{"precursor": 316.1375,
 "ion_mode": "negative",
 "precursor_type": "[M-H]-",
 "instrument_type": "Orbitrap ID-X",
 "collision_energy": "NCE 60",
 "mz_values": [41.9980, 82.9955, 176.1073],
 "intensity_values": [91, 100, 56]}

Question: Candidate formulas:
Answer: C18H23NO2S (-0.5 ppm), C16H17F2N5 (-1.3 ppm), C10H25ClFN5OS (-1.5 ppm), C11H26ClFN3O2P (+4.0 ppm); 18 CHNOPSFCl formulas within 5 ppm
Question: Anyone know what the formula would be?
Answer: C18H23NO2S
Question: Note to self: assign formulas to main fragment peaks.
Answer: 176.1073 C11H14NO-, 82.9955 C4H3S-, 41.9980 CNO-
Question: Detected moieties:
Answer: amide, alcohol, benzene ring, thiophene
Question: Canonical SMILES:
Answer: C(CNC(=O)c1ccc(C(C)(C)C)cc1)C(O)c1cccs1
